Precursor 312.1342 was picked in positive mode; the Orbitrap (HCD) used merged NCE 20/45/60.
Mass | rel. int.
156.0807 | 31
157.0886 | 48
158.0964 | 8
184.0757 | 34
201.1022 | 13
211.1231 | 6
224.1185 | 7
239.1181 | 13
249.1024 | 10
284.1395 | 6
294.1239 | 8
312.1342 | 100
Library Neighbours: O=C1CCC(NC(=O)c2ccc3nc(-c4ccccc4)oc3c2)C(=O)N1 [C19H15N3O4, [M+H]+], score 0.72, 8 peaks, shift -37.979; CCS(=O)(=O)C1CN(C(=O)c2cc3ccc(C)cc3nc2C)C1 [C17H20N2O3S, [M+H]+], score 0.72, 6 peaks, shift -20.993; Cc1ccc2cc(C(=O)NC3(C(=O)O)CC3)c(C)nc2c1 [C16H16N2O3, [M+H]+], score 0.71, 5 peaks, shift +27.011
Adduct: [M+H]+
Formula: C17H17N3O3
Precursor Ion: C17H18N3O3+
Smiles: Cc1ccc2nc(C)cc(C(=O)NC3CCC(=O)NC3=O)c2c1
